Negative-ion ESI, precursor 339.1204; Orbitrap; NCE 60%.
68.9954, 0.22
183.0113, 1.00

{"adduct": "[M+Cl]-", "neutral_mass": "304.1511", "formula": "C13H19F3N4O", "precursor_ion": "C13H19ClF3N4O-", "fragments": "68.9954 CF3-", "name": "2-(1-methyl-1H-pyrazol-4-yl)-N-[1-(2,2,2-trifluoroethyl)piperidin-4-yl]acetamide", "smiles": "Cn1cc(CC(=O)NC2CCN(CC(F)(F)F)CC2)cn1"}
